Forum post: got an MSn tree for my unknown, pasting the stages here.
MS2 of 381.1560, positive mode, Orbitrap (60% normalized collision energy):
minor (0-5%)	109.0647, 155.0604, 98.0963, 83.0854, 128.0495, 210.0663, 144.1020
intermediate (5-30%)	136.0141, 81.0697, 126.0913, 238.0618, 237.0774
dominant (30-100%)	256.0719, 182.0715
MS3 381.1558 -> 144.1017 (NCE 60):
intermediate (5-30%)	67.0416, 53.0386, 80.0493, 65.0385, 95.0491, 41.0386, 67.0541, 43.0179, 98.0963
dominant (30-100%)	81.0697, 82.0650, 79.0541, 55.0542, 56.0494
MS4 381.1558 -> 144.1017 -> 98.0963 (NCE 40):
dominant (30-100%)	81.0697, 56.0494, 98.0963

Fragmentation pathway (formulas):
C20H21N4O4+ -(C13H7N3O2)-> C7H14NO2+ -(CH2O2)-> C6H12N+
Precursor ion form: [M+H]+
Molecular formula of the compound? C20H20N4O4
Structure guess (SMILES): O=C(NC1CCCCC1C(=O)O)c1c[nH]n2c(=O)cc(-c3ccccc3)nc12
